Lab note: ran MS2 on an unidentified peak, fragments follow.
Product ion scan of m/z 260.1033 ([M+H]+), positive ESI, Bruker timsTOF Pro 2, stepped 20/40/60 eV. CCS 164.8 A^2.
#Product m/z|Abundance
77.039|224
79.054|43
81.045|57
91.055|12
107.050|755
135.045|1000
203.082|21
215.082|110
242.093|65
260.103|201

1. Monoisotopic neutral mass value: 259.0957
2. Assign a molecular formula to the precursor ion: C13H14N3O3+
3. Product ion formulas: 242.093 C13H12N3O2+, 135.045 C8H7O2+, 107.050 C7H7O+, 81.045 C4H5N2+, 79.054 C6H7+, 77.039 C6H5+
4. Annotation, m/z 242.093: C13H12N3O2+
5. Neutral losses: H2O (water) to 242.093
6. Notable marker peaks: 77.039 = phenyl
7. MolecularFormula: C13H13N3O3
8. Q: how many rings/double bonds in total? 9
9. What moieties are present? carboxylic acid; amide; benzene ring; pyrazole
10. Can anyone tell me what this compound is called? 4-{[2-(1H-pyrazol-1-yl)acetamido]methyl}benzoic acid
11. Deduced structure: O=C(Cn1cccn1)NCc1ccc(C(=O)O)cc1
